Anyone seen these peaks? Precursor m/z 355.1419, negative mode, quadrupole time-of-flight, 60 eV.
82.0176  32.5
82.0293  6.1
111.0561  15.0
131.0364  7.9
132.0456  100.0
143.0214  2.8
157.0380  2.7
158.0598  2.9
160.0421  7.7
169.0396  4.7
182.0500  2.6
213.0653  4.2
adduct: [M-H]-
formula: C18H20N4O4
rdbe: 11
smiles: C(C)n1cc(OC2COCC2NC(=O)c2ccc3nc(C)oc3c2)cn1
